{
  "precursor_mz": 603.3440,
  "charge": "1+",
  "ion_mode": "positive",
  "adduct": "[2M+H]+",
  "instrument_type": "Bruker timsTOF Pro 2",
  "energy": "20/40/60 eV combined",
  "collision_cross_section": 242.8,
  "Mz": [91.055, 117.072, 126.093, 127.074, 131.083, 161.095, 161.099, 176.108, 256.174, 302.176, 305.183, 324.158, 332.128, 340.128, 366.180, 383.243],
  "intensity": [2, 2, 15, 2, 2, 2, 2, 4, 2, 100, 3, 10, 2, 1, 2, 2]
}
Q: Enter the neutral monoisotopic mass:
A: 301.1678
Q: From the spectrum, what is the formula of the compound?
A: C18H23NO3
Q: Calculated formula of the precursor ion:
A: C36H47N2O6+
Q: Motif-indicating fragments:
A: 91.055 = benzyl/tropylium
Q: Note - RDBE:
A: 8
Q: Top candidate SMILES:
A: C=CC(CC(=O)NC1CCC(C(=O)O)CC1)c1ccccc1
